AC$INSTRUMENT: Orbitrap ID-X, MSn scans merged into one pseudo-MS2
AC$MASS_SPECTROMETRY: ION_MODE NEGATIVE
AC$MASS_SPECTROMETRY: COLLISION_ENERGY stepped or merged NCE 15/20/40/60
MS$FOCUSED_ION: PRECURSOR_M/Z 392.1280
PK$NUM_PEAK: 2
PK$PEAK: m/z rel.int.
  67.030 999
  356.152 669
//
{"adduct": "[M+Cl]-", "formula": "C21H19N5O", "fragments": "356.152 C21H18N5O-, 67.030 C3H3N2-", "groups": "amide, benzene ring, imidazole", "smiles": "C(c1ccc(NC(=O)c2cccc(Cn3ccnc3)c2)cc1)n1ccnc1"}
